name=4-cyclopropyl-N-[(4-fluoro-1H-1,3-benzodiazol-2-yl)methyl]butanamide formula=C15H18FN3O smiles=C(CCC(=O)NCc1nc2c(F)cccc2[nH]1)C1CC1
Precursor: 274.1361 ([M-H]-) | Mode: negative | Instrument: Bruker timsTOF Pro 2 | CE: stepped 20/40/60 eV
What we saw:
BIG PEAKS [30-100%]: 135.0368 [C7H4FN2-] / 164.0630 [C8H7FN3-] / 274.1365 [C15H17FN3O-]. MID-SIZE PEAKS [5-30%]: 115.0309 / 148.0446 [C8H5FN2-]. SMALL PEAKS [0-5%]: 126.0928 [C7H12NO-].
CCS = 170.5
